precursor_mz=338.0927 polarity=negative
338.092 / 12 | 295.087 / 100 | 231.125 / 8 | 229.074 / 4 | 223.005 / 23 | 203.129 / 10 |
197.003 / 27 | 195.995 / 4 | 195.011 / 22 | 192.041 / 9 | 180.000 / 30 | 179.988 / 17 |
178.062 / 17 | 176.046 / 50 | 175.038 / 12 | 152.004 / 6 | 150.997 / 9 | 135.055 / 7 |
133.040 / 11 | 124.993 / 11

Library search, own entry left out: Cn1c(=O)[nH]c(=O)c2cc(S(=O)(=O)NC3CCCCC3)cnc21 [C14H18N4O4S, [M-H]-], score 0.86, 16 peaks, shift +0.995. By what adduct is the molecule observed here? [M-H]-. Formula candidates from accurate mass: C13H17N5O4S (-0.4 ppm), C9H21F3N3O3PS (+1.9 ppm), C15H18ClN3O4 (+4.1 ppm); 72 CHNOPSFCl formulas within 10 ppm. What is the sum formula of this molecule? C13H17N5O4S. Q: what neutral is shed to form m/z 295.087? CHNO. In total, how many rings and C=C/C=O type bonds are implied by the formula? 8. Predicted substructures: primary amine, sulfonamide, pyridine, pyrimidine. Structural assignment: c1c(S(=O)(=O)NC(CN)C2CC2)cnc2c1c(=O)[nH]c(=O)n2C. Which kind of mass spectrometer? Bruker timsTOF Pro 2. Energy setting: 40 eV. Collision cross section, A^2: 175.8.
